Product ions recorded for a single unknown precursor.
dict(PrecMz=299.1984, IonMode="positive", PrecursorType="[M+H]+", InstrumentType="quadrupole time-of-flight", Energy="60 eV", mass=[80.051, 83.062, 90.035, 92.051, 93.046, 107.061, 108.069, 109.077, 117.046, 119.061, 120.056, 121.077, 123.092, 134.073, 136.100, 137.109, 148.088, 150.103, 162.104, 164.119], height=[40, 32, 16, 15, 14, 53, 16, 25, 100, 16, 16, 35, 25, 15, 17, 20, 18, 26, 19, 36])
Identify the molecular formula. C16H22N6. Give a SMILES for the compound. CCc1nc(C)cc(N2CCN(c3ccc(N)nc3)CC2)n1.
